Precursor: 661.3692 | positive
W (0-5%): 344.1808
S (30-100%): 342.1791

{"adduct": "[2M+Na]+", "formula": "C17H25N3O3", "precursor_ion": "C34H50N6NaO6+", "instrument": "Bruker timsTOF Pro 2", "collision_energy": "20 eV", "ccs": "271.5"}
